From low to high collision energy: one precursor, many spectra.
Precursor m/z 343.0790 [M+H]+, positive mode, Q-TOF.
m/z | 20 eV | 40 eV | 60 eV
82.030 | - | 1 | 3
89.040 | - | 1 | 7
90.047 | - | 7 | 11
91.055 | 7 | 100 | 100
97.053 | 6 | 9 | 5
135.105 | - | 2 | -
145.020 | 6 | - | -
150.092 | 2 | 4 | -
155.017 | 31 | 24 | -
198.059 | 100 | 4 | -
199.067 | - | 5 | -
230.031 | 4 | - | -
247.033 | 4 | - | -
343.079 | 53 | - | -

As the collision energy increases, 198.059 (C9H12NO2S+) gives way to 91.055 (C7H7+) as the dominant ion.
Formula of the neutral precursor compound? C14H18N2O4S2. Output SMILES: c1ccc(CS(=O)Cc2cc(C)on2)cc1S(=O)(=O)N(C)C.
